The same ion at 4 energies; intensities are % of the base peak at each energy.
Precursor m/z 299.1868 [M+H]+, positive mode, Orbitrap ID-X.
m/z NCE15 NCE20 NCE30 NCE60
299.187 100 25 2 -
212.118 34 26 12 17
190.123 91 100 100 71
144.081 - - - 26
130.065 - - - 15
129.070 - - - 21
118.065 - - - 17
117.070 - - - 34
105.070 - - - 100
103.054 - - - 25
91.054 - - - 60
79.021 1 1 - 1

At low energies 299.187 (C17H23N4O+) dominates the spectrum; 105.070 (C8H9+) does so at high energies.
Formula	C17H22N4O
Smiles	Cc1cc(NC(CN2CCOCC2)c2ccccc2)ncn1
